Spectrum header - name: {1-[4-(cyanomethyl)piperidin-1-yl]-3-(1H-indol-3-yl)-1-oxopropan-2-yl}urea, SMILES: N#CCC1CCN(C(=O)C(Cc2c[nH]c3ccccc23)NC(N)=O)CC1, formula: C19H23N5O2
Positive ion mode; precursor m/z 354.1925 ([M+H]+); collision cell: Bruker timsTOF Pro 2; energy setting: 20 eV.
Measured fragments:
187.0875;1000 294.1604;742 311.1874;584 202.0983;533 159.0926;399 230.0931;342 125.1081;164 337.1668;161 185.0717;100 130.0661;46 151.0875;43 266.1657;30 132.0814;29 170.0602;20 213.0673;20
